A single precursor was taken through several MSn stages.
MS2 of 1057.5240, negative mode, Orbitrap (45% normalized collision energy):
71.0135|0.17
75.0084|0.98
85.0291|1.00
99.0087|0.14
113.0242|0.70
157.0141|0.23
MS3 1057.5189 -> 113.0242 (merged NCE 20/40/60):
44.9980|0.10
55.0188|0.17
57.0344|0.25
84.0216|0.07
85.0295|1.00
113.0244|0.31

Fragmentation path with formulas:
C52H81O22- -(C47H76O19)-> C5H5O3-
{"adduct": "[M-H]-", "formula": "C52H82O22", "smiles": "CC1OC(OC2C(OC(=O)C34CCC(C)(C)CC3C3=CCC5C6(C)CCC(OC7OC(C(=O)O)C(O)C(O)C7O)C(C)(C)C6CCC5(C)C3(C)CC4O)OC(CO)C2O)C(O)C(O)C1OC1OCC(O)C(O)C1O"}
